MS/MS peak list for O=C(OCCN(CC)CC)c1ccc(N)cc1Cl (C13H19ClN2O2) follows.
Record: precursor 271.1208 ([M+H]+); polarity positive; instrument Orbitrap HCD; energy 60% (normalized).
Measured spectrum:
m/z	INTENSITY	annotation
44.049	0.20	C2H6N+
72.081	0.24	C4H10N+
90.034	0.04	C6H4N+
98.999	0.03
100.112	0.35	C6H14N+
126.010	0.09	C6H5ClN+
144.021	0.04	C6H7ClNO+
154.005	1.00	C7H5ClNO+
198.032	0.05	C9H9ClNO2+
